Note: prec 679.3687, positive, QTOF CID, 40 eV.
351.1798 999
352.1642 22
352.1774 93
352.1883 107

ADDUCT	[2M+Na]+
FORMULA	C18H24N4O2
